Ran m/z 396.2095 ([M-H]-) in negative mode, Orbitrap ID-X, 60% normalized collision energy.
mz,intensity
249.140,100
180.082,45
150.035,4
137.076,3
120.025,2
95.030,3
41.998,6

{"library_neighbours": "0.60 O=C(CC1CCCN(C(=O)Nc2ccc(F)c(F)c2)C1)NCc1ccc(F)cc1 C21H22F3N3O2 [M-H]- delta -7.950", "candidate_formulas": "C23H28FN3O2 (+0.6 ppm), C16H28FN9S (-1.2 ppm), C20H32ClF4N (+2.1 ppm), C21H33FNO3P (-3.6 ppm); 28 CHNOPSFCl formulas within 5 ppm", "formula": "C23H28FN3O2", "fragments": "41.998 CNO-", "smiles": "CC1(C(=O)NCc2ccc(F)cc2)CCCN(C(=O)NCCc2ccccc2)C1", "name": "N3-[(4-FLUOROPHENYL)METHYL]-3-METHYL-N1-(2-PHENYLETHYL)PIPERIDINE-1,3-DICARBOXAMIDE"}
